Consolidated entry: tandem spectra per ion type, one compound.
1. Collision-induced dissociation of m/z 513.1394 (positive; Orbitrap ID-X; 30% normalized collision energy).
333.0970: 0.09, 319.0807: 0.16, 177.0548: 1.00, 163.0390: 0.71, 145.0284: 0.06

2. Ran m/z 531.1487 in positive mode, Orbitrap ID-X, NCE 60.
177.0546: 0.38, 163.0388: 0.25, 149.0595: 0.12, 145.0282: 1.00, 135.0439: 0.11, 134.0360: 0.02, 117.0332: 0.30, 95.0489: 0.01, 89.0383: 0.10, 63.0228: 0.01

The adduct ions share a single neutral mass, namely 530.1427 from 513.1394 as [M+H-H2O]+; 530.1414 from 531.1487 as [M+H]+.
What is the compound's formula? C26H26O12
Label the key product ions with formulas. from the [M+H]+ precursor, 177.0546 C10H9O3+; 163.0388 C9H7O3+; 149.0595 C9H9O2+; 145.0282 C9H5O2+; 117.0332 C8H5O+
What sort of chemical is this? Organooxygen compounds
Biosynthetic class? Shikimates and Phenylpropanoids > Phenylpropanoids (C6-C3) > Cinnamic acids and derivatives
Inferred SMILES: COc1cc(C=CC(=O)OC2CC(O)(C(=O)O)CC(O)C2OC(=O)C=Cc2ccc(O)c(O)c2)ccc1O
Annotated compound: 4-Caffeoyl-5-feruloylquinic acid
Producer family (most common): Rubiaceae
